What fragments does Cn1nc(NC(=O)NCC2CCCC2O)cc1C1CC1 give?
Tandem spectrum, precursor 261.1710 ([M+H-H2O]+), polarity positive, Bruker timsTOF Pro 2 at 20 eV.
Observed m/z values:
high, above 30% of base peak: [181.1094 [C8H13N4O+], 164.0828 [C8H10N3O+], 261.1715 [C14H21N4O+]]
mid, 5-30%: [98.0966 [C6H12N+], 81.0707 [C6H9+]]
low, below 5%: [138.1019 [C7H12N3+], 218.1661]
